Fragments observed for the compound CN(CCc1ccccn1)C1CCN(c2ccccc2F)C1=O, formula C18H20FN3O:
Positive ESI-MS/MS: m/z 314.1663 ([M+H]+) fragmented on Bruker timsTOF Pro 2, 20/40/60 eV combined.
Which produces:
#mz,Int.
70.065,9
72.081,25
122.040,21
150.072,7
178.066,6
193.114,26
221.109,100
314.167,43
CCS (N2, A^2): 171.2
